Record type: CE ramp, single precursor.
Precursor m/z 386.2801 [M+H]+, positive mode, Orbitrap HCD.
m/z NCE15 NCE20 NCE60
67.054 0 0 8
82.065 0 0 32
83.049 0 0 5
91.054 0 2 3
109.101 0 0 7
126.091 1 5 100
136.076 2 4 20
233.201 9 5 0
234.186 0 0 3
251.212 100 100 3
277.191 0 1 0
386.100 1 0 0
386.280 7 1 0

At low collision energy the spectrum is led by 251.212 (C15H27N2O+); at high energy, 126.091 (C7H12NO+) takes over.
Q: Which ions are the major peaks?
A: 251.212 C15H27N2O+, 136.076 C8H10NO+, 126.091 C7H12NO+, 82.065 C5H8N+
Q: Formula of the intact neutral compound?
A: C23H35N3O2
Q: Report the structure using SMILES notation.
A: c1(C(=O)N2CCC(CC(=O)NCCC3=CCCCC3)CC2)[nH]c(C)c(C)c1C
Q: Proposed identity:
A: N-[2-(CYCLOHEX-1-EN-1-YL)ETHYL]-2-[1-(3,4,5-TRIMETHYL-1H-PYRROLE-2-CARBONYL)PIPERIDIN-4-YL]ACETAMIDE
